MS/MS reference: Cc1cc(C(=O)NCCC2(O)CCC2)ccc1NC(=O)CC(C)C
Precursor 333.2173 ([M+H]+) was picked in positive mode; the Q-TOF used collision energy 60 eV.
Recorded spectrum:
mz=77.0392 int=11 "C6H5+", mz=79.0547 int=15 "C6H7+", mz=81.0701 int=3 "C6H9+", mz=93.0580 int=5, mz=106.0655 int=44 "C7H8N+", mz=108.0813 int=9 "C7H10N+", mz=134.0606 int=100 "C8H8NO+"
Ion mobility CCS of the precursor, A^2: 192.9
